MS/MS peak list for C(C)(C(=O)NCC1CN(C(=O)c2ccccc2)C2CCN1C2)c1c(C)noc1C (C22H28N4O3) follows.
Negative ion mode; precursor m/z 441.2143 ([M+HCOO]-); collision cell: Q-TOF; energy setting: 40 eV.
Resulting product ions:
**Intense, over 30%** 395.2095 [C22H27N4O3-],189.1037 [C11H13N2O-]
**Moderate, 5 to 30%** 395.2215,124.0760 [C7H10NO-],106.0669 [C7H8N-],83.0501 [C5H7O-]
**Faint, up to 5%** 396.2075,275.1533 [C14H19N4O2-],160.0765 [C10H10NO-],120.0444 [C7H6NO-]
